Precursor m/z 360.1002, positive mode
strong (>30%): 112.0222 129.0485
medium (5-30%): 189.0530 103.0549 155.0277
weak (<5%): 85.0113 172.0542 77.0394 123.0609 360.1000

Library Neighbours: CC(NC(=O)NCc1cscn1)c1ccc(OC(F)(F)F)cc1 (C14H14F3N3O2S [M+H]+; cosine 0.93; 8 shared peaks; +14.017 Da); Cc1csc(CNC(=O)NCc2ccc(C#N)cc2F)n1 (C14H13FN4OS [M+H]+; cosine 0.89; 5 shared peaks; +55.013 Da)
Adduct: [M+H]+
Formula: C15H16F3N3O2S
Smiles: Cc1cnc(CNC(=O)NC(C)c2ccc(OC(F)(F)F)cc2)s1
Instrument: Bruker timsTOF Pro 2
Collision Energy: stepped 20/40/60 eV
Ccs: 177.2
